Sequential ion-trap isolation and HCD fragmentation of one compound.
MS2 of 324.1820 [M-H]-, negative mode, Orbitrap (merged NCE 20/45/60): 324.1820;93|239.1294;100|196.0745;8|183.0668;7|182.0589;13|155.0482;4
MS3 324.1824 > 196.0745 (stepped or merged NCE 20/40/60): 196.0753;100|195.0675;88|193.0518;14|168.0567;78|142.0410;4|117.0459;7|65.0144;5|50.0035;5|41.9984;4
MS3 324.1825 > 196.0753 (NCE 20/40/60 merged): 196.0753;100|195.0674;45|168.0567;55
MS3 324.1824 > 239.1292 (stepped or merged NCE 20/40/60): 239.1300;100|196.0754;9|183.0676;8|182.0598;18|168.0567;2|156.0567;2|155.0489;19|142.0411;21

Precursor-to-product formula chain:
C18H22N5O- -(C7H14NO)-> C11H8N4-
C18H22N5O- -(C7H14NO)-> C11H8N4-
C18H22N5O- -(C4H7NO)-> C14H15N4-
{"formula": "C18H23N5O", "smiles": "CCCNC(=O)c1c(N)n(CC(C)C)c2nc3ccccc3nc12"}
